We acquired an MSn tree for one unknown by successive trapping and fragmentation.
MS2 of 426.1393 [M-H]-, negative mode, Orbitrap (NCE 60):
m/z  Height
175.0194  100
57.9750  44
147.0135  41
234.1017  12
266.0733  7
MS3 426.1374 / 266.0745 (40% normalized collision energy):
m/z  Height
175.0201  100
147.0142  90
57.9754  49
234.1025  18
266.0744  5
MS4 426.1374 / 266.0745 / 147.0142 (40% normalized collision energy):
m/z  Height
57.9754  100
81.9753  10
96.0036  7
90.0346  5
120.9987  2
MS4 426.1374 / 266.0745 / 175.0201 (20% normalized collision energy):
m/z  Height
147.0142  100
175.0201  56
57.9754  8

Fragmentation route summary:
C24H20N5OS-, minus C9H8N2O gives C15H12N3S-, minus C7H7N2 gives C8H5NS-
C24H20N5OS-, minus C9H8N2O gives C15H12N3S-, minus C7H7 gives C8H5N3S-
Neutral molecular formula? C24H21N5OS. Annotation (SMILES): Cc1[nH]c(=O)c(C#N)c(C)c1CSc1nnc(-c2ccccc2)n1Cc1ccccc1.
